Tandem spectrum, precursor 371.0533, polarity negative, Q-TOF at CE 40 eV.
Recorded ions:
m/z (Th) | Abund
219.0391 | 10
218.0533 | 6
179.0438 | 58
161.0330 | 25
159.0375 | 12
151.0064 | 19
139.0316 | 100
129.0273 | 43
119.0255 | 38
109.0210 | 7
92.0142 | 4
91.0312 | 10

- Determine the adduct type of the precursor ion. [M-H]-
- Based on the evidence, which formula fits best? C15H12ClF3N4O2
- Structure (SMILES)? c1c(Cl)cccc1-c1nnc(Cn2cc(CCO)c(C(F)(F)F)n2)o1
